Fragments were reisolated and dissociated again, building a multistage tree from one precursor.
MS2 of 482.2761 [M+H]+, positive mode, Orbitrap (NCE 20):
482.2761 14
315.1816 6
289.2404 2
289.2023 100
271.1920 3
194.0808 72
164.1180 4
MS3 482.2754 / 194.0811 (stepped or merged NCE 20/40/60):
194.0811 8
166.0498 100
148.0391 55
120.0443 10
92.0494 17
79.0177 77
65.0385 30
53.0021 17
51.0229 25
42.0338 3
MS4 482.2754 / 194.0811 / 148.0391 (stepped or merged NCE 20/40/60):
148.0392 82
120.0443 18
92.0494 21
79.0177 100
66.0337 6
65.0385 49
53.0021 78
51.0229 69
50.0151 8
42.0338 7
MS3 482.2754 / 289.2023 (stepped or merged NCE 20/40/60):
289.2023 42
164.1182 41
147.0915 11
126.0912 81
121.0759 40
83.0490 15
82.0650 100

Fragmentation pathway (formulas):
C26H36N5O4+, minus C16H24N4O gives C10H12NO3+, minus C2H6O gives C8H6NO2+
C26H36N5O4+, minus C10H11NO3 gives C16H25N4O+
Molecular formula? C26H35N5O4
What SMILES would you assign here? CCOC(=O)c1[nH]c(C)c(C(=O)N2CCC(CC(=O)N3CCN(c4ccccn4)CC3)CC2)c1C
